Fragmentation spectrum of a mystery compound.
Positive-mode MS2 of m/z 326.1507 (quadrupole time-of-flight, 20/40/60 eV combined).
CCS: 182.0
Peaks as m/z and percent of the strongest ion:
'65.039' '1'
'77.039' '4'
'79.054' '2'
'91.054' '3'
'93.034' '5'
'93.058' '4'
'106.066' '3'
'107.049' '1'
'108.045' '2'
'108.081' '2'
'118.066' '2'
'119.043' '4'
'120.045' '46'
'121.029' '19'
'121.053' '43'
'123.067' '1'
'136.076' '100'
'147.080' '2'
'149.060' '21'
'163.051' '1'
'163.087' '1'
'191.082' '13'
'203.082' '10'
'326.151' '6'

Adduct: [M+H]+
Formula: C18H19N3O3
Smiles: CCOc1ccc(-c2nnc(CNc3ccccc3OC)o2)cc1
